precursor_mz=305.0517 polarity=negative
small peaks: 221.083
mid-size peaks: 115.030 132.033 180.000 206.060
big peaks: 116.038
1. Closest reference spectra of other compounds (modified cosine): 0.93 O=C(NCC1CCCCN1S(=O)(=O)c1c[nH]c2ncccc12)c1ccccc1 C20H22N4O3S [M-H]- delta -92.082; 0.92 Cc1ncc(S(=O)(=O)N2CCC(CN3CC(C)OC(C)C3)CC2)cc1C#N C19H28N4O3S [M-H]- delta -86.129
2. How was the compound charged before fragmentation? [M-H]-
3. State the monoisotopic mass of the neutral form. 306.0587
4. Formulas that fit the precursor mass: C8H14F3N2O5P (-0.9 ppm), C13H11FN4O2S (+1.0 ppm), C14H20Cl2OS (-7.2 ppm), C13H16F2O2S2 (+9.8 ppm); 71 CHNOPSFCl formulas within 10 ppm
5. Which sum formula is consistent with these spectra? C13H11FN4O2S
6. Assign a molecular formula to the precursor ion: C13H10FN4O2S-
7. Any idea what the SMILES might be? c12ncccc1c(S(=O)(=O)N(C)c1ncccc1F)c[nH]2
8. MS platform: Bruker timsTOF Pro 2
9. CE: 40 eV
10. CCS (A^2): 160.8
